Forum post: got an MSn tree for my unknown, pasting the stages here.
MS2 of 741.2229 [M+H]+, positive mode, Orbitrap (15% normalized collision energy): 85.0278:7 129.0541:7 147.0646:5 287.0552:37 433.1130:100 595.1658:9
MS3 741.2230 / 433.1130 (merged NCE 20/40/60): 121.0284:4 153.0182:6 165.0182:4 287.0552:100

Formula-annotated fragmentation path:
C33H41O19+, minus C12H20O9 gives C21H21O10+
{"formula": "C33H40O19", "smiles": "CC1OC(OCC2OC(Oc3c(-c4ccc(O)cc4)oc4cc(OC5OC(C)C(O)C(O)C5O)cc(O)c4c3=O)C(O)C(O)C2O)C(O)C(O)C1O", "name": "Robinin"}
